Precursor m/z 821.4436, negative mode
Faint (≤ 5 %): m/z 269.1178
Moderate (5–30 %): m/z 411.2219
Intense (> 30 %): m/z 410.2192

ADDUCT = [2M-H]-
NEUTRAL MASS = 411.2270
FORMULA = C22H29N5O3
SMILES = CCCC1(CCC)NC(=O)N(CC(=O)Nc2c(C)nn(-c3ccccc3)c2C)C1=O
INSTRUMENT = Bruker timsTOF Pro 2
COLLISION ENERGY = 40 eV
CCS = 288.3
